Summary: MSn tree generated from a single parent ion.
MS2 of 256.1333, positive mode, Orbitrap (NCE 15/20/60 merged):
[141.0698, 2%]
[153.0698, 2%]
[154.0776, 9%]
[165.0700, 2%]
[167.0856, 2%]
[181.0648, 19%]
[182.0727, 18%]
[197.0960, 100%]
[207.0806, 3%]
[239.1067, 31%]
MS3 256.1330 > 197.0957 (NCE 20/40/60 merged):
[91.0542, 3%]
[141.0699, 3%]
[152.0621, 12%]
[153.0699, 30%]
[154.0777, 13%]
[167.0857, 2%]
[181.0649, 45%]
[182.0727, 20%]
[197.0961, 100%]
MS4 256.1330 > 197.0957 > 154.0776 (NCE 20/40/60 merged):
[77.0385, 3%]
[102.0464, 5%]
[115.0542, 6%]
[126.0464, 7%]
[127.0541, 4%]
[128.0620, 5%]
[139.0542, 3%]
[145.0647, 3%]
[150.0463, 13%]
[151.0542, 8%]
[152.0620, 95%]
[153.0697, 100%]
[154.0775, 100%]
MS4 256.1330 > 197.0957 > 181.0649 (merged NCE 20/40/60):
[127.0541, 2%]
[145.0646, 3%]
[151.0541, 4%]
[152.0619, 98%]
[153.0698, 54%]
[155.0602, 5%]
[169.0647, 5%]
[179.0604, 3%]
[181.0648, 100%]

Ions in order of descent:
C16H18NO2+ -(C2H5NO)-> C14H13O+ -(C2H3O)-> C12H10+
C16H18NO2+ -(C2H5NO)-> C14H13O+ -(CH4)-> C13H9O+
ADDUCT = [M+H]+
FORMULA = C16H17NO2
SMILES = COC(=O)CC(N)c1ccc(-c2ccccc2)cc1
